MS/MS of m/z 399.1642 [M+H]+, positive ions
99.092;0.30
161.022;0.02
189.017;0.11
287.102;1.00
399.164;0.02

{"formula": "C18H21F3N4O3", "smiles": "CC(C)c1noc(CN2CCN(C(=O)c3ccc(C(F)(F)F)cc3O)CC2)n1", "instrument": "Bruker timsTOF Pro 2", "collision_energy": "stepped 20/40/60 eV", "ccs": "198.9"}
